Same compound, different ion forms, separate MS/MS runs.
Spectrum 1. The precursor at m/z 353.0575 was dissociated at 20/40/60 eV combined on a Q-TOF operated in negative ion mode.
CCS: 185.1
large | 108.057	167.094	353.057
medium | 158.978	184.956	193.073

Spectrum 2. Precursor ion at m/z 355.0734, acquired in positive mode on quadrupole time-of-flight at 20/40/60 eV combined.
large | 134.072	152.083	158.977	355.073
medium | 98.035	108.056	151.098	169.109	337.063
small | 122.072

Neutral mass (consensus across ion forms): 354.0648 from 353.0575 as [M-H]-; 354.0661 from 355.0734 as [M+H]+
1. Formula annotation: C15H16Cl2N4O2
2. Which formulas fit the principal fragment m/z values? from the [M-H]- precursor, 193.073 C8H9N4O2-; 184.956 C8H3Cl2O-; 167.094 C7H11N4O-; 158.978 C7H5Cl2-; 108.057 C5H6N3-
3. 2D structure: O=C(Cc1cc(Cl)ccc1Cl)NCC1CCC(c2ncn[nH]2)O1
